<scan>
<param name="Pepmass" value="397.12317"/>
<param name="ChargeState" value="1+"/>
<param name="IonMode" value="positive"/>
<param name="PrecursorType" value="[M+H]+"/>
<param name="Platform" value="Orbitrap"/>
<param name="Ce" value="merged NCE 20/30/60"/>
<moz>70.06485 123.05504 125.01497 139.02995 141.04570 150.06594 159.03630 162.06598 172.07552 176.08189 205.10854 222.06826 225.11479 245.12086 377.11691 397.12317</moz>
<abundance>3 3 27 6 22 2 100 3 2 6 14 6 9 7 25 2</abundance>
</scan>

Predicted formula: C18H19ClF2N4O2. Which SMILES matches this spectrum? Cn1cc(C(=O)N2CCN(C(=O)Cc3ccc(Cl)cc3)CC2)c(C(F)F)n1.
